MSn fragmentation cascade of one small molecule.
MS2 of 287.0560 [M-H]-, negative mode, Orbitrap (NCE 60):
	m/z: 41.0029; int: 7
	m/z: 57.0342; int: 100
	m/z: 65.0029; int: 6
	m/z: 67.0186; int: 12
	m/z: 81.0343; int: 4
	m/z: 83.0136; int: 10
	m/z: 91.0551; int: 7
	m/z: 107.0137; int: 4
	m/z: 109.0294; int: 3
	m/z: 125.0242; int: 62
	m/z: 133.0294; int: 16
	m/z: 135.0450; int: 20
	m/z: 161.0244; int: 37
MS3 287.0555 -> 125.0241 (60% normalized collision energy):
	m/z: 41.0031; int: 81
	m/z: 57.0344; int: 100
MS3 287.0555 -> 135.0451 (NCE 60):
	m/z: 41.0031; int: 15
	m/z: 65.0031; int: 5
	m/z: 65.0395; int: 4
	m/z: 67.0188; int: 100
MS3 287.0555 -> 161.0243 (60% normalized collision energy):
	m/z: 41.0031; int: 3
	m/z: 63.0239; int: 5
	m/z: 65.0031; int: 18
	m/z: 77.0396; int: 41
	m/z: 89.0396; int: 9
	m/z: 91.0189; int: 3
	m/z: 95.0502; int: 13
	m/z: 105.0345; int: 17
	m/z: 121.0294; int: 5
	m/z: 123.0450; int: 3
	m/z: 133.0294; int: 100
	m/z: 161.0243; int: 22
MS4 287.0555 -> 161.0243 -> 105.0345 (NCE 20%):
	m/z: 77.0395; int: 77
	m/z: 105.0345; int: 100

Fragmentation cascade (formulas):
C15H11O6- -(C9H6O3)-> C6H5O3-
C15H11O6- -(C7H4O4)-> C8H7O2-
C15H11O6- -(C6H6O3)-> C9H5O3- -(C2O2)-> C7H5O-
formula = C15H12O6
np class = Shikimates and Phenylpropanoids / Flavonoids / Flavanones
name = 4H-1-Benzopyran-4-one, 2-(2,6-dihydroxyphenyl)-2,3-dihydro-5,7-dihydroxy-, (2S)-
smiles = O=C1CC(c2c(O)cccc2O)Oc2cc(O)cc(O)c21
main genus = Scutellaria
